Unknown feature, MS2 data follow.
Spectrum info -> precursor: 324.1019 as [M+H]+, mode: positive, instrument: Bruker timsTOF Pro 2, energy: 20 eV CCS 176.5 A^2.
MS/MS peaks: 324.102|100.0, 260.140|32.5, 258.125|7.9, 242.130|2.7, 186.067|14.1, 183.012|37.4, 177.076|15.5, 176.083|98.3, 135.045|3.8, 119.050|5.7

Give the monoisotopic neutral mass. 323.0940
Composition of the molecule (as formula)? C14H17N3O4S
Which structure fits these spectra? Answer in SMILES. CC(C)(C)c1nc(NS(=O)(=O)c2ccc3c(c2)CCO3)no1
